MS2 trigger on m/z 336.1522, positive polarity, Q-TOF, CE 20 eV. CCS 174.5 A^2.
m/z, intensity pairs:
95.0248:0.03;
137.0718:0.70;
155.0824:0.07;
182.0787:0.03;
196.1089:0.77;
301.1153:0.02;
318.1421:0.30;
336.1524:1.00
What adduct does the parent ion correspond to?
[M+H]+
Neutral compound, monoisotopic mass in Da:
335.1445
Deduce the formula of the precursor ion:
C17H20F2N3O2+
Exercise: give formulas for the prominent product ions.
318.1421 C17H18F2N3O+; 196.1089 C9H14N3O2+
Ion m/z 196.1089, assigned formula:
C9H14N3O2+
Losses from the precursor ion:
H2O (water) to 318.1421
Deduce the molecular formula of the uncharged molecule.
C17H19F2N3O2
rdbe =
9
Structural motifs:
amide, alcohol, benzene ring, pyrrolidine, imidazole, aryl fluoride
In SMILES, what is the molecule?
CC(C)n1cnc(C(=O)N2CC(O)CC2c2cc(F)ccc2F)c1
